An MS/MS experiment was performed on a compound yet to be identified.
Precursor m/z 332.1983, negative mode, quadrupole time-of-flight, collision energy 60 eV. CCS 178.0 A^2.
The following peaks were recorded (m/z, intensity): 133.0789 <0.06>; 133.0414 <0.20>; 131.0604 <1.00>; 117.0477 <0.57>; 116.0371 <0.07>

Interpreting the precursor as [M-H]- gives M = 332.1983 + 1.0073, i.e. 333.2056 Da.
10 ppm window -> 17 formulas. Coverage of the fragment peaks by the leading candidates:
C18H27N3O3 +1.0 ppm, 100%
C16H32NO4P -4.0 ppm, 100%
C12H28N7O2P +4.1 ppm, 70%
C17H32ClNO3 -4.5 ppm, 90%
C11H24FN9O2 +5.6 ppm, 70%
Parsimony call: C18H27N3O3 (+1.0 ppm, RDBE 7) beats C16H32NO4P, which covers the fragments equally but needs more heteroatom kinds.
Which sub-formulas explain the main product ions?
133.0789 C8H9N2-, loss of C10H17NO3
133.0414 C7H5N2O-, loss of C11H21NO2
117.0477 C7H5N2-, loss of C11H21NO3
We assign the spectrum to 5-{2-[butyl(2-hydroxyethyl)amino]acetyl}-4-methyl-2,3,4,5-tetrahydro-1H-1,5-benzodiazepin-2-one, formula C18H27N3O3, SMILES CCCCN(CCO)CC(=O)N1c2ccccc2NC(=O)CC1C.
